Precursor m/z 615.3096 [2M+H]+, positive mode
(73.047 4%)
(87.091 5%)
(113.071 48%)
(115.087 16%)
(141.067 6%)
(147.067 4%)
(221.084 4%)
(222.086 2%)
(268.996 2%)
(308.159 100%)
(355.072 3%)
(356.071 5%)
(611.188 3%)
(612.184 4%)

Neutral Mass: 307.1508
Formula: C13H20F3N3O2
Groups: lactam, urea, piperazine, trifluoromethyl
Smiles: CN1CCN(C(=O)NC(C2CCCC2)C(F)(F)F)CC1=O
Instrument: Bruker timsTOF Pro 2
Collision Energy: 20/40/60 eV combined
Ccs: 231.2
